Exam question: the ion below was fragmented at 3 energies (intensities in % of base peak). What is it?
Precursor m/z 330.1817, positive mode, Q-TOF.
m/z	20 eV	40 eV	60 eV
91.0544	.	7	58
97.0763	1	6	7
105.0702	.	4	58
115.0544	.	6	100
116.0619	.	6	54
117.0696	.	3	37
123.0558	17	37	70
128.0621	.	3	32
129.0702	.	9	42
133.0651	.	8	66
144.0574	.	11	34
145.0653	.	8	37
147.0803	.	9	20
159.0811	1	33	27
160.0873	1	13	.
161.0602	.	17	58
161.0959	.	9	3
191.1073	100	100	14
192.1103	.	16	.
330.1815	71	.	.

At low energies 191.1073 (C12H15O2+) dominates the spectrum; 115.0544 (C9H7+) does so at high energies.
Which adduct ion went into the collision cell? [M+H]+
What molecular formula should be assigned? C18H23N3O3
Annotated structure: C=CCc1cc(CNC(=O)c2cnn(C)c2C)cc(OC)c1OC
